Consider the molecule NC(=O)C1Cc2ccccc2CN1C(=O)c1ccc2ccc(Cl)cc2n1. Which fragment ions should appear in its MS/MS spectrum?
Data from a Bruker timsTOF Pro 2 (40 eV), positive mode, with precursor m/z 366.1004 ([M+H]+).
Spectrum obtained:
         m/z        Abund          ion
======================================
     130.066           71       C9H8N+
     162.011         1000     C9H5ClN+
     190.006           89   C10H5ClNO+
     303.069           36  C19H12ClN2+
     321.079           94 C19H14ClN2O+
Ion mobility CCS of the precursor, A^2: 183.2
